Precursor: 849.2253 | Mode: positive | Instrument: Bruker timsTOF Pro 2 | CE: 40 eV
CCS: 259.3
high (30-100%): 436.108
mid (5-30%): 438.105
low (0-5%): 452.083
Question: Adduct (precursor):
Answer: [2M+Na]+
Question: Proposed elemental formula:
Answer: C18H24ClN3O4S
Question: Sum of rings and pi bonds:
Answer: 8
